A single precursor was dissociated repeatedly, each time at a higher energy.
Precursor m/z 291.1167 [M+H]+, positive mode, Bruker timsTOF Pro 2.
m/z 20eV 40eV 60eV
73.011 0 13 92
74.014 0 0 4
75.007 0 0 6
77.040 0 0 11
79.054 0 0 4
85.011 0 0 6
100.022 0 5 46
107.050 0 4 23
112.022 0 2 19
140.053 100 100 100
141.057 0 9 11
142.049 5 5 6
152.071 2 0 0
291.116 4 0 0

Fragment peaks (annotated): 140.053 C7H10NS+; 107.050 C7H7O+; 100.022 C4H6NS+; 77.040 C6H5+. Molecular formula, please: C15H18N2O2S. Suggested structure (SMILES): c1c(O)cccc1CC(=O)NC(C)(C)c1ncc(C)s1.
